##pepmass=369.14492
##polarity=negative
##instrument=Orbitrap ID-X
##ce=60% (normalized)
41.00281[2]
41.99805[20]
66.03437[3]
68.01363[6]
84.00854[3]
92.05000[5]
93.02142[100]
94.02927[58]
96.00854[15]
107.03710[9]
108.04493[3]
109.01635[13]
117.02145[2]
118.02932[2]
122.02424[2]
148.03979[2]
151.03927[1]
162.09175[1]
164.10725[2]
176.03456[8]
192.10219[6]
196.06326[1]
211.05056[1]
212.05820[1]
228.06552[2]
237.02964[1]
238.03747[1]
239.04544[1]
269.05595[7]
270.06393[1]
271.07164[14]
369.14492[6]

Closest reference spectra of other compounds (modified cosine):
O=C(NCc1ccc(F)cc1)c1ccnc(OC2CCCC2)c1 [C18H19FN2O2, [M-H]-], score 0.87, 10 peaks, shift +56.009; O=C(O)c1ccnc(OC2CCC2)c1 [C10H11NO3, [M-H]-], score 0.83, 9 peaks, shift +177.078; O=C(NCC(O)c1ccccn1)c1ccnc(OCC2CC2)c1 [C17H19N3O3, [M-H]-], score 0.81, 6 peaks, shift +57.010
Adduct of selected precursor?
[M-H]-
Suggest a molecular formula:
C20H22N2O5
Key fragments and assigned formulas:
271.07164 C14H11N2O4-, 107.03710 C6H5NO-, 94.02927 C5H4NO-, 93.02142 C5H3NO-, 41.99805 CNO-
Annotation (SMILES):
COC(=O)c1ccc(NC(=O)c2ccnc(OCC3CCOCC3)c2)cc1
